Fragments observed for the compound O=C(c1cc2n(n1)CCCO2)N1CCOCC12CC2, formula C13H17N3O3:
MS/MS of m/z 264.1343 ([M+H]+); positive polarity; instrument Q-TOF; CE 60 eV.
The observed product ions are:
S (> 30 %) at m/z 151.051.
M (5–30 %) at m/z 68.014, 93.045, 95.025, 111.019.
W (≤ 5 %) at m/z 123.019, 123.056.
